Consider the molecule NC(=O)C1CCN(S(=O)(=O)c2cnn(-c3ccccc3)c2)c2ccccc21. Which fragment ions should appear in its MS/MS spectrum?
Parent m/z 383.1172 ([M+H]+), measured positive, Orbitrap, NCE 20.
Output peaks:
mz | Abundance | label
130.065 | 0.23 | C9H8N+
131.073 | 0.03 | C9H9N+
132.081 | 0.09 | C9H10N+
145.076 | 0.03 | C9H9N2+
159.092 | 0.03 | C10H11N2+
176.095 | 1.00 | C10H12N2O+
338.096 | 0.04 | C18H16N3O2S+
